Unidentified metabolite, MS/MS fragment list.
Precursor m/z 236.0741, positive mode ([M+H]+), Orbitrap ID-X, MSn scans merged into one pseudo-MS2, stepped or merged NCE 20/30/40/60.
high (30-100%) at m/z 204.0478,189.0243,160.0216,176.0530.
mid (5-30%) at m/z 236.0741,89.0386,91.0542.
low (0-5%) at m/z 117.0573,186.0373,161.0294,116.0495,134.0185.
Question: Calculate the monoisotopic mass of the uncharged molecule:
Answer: 235.0667
Question: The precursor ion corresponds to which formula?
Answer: C12H14NO2S+
Question: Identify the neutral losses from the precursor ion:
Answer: CH4O (methanol) to 204.0478
Question: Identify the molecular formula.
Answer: C12H13NO2S
Question: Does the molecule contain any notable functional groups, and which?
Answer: ester, methoxy, thiophene
Question: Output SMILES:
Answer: COC(=O)c1sccc1-n1c(C)ccc1C
